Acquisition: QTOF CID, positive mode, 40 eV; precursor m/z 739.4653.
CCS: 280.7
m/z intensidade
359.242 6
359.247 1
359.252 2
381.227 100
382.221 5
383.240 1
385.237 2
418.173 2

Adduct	[2M+Na]+
Neutral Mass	358.2369
Formula	C20H30N4O2
Precursor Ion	C40H60N8NaO4+
Fragments	381.227 C20H30N4NaO2+
